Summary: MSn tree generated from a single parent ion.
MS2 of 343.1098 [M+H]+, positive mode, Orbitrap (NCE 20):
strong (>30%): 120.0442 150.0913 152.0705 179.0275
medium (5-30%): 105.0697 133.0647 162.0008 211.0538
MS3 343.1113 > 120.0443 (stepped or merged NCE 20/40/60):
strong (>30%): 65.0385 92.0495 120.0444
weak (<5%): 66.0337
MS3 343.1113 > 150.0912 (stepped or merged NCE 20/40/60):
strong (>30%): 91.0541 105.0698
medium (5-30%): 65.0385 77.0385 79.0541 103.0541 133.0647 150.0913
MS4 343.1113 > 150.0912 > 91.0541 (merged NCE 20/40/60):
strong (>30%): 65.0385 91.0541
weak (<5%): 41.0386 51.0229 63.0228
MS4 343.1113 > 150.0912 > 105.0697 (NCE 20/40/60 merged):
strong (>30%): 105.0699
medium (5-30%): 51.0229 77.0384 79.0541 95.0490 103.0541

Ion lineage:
C18H19N2O3S+ -(C11H13NO2S)-> C7H6NO+
C18H19N2O3S+ -(C9H7NO2S)-> C9H12NO+ -(C2H5NO)-> C7H7+
C18H19N2O3S+ -(C9H7NO2S)-> C9H12NO+ -(CH3NO)-> C8H9+
Assigned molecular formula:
C18H18N2O3S
What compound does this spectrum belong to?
methyl 2-({[(3-phenylpropanoyl)amino]carbothioyl}amino)benzoate
Structure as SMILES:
COC(=O)c1ccccc1NC(=S)NC(=O)CCc1ccccc1
